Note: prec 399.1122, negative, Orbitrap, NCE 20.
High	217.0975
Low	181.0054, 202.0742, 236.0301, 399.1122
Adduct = [M-H]-
Formula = C21H21ClN2O4
Class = Benzene and substituted derivatives
Name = 1'-[2-(3-CHLORO-4-METHOXYPHENYL)ACETYL]-5-METHOXY-1,2-DIHYDROSPIRO[INDOLE-3,3'-PYRROLIDIN]-2-ONE
Smiles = COc1ccc2c(c1)C1(CCN(C(=O)Cc3ccc(OC)c(Cl)c3)C1)C(=O)N2
